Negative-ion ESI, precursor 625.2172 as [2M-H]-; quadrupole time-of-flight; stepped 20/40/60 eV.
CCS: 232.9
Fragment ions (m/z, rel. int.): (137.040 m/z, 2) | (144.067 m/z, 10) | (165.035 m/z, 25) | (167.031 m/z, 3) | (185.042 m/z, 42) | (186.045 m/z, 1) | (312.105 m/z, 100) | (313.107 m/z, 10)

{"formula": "C15H17F2NO4", "fragments": "312.105 C15H16F2NO4-; 144.067 C6H10NO3-", "smiles": "O=C(O)CC1CN(C(=O)CCc2cc(F)ccc2F)CCO1"}
